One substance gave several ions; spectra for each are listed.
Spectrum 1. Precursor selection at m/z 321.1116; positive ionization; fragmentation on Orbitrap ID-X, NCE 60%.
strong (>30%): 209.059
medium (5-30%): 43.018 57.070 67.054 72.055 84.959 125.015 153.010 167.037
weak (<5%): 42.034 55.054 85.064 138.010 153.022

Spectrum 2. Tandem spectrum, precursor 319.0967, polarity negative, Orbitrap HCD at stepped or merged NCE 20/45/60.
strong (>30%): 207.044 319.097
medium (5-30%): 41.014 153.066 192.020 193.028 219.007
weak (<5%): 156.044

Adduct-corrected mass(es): 320.1043 from 321.1116 as [M+H]+, 320.1040 from 319.0967 as [M-H]-.
- Provide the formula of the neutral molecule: C15H17ClN4O2
- Main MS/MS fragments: from the [M+H]+ precursor, 209.059 C9H10ClN4+; 125.015 C7H6Cl+; 67.054 C5H7+; 57.070 C4H9+; 43.018 C2H3O+
- Putative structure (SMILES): C1COCCC1C(=O)Nc1nc(-c2ccccc2Cl)nn1C
